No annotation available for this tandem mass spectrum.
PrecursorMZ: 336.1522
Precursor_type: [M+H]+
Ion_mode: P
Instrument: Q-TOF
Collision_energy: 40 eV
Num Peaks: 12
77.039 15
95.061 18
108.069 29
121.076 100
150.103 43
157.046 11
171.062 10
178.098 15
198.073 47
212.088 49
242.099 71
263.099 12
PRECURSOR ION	C17H20F2N3O2+
DIAGNOSTIC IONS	77.039 = phenyl
FORMULA	C17H19F2N3O2
RDBE	9
GROUPS	tertiary amine, benzene ring, morpholine
SMILES	Cc1ccc(CN2CCOC(c3cccc(OC(F)F)c3)C2)nn1
